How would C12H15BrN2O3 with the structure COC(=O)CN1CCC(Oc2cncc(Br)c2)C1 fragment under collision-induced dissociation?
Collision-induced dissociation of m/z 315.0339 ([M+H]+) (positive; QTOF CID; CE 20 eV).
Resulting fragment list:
{315.0340  73% = C12H16BrN2O3+; 255.0134  29% = C10H12BrN2O+; 173.9558  10% = C5H5BrNO+; 142.0870  100% = C7H12NO2+; 114.0924  3% = C6H12NO+; 84.0812  6% = C5H10N+; 82.0660  5% = C5H8N+}
